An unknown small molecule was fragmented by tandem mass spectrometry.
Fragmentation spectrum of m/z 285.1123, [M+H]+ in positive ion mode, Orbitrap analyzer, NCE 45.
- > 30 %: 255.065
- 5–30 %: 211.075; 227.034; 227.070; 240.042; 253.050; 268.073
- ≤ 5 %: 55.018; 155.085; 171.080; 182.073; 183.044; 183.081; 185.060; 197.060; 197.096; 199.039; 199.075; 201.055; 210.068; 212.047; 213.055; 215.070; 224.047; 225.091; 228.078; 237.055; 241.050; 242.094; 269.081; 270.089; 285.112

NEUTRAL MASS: 284.1049
NEUTRAL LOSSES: C3H6O2 (C3H6O2 (methyl acetate or propionic acid)) to 211.075
FORMULA: C17H16O4
SMILES: c1(C(C)(C)C=C)c2occc2c(OC)c2ccc(=O)oc12
NAME: Furopinnarin
MAIN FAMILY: Rutaceae
